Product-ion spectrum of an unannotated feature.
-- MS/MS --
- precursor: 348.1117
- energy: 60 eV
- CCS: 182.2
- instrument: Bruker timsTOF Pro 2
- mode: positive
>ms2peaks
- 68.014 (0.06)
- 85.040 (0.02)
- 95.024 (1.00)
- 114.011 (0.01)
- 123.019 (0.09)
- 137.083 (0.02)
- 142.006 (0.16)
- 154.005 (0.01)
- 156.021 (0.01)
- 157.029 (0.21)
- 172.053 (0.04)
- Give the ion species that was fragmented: [M+H]+
- Which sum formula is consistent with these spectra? C17H18ClN3O3
- Candidate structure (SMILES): COc1ccc(Cl)cc1N(C)C(=O)c1cnc(OCC2CC2)cn1
